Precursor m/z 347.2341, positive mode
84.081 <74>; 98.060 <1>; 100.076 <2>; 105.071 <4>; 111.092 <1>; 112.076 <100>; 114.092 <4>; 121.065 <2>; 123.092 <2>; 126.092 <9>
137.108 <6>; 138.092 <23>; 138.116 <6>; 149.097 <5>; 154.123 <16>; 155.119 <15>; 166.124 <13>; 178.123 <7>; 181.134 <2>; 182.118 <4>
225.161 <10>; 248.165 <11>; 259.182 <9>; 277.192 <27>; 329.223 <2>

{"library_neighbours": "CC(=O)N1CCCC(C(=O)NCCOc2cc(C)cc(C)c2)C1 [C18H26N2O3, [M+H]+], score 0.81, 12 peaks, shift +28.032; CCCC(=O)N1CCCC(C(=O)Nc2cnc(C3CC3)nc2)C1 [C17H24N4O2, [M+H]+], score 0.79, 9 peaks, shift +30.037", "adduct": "[M+H]+", "neutral_mass": "346.2256", "formula": "C20H30N2O3", "fragments": "277.192 C16H25N2O2+, 154.123 C9H16NO+, 138.092 C8H12NO+, 112.076 C6H10NO+, 84.081 C5H10N+", "groups": "amide, benzene ring, piperidine", "smiles": "Cc1cccc(C)c1OCCNC(=O)C1CCCN(C(=O)C(C)C)C1", "name": "N-[2-(2,6-dimethylphenoxy)ethyl]-1-(2-methylpropanoyl)piperidine-3-carboxamide", "instrument": "Bruker timsTOF Pro 2", "collision_energy": "40 eV"}
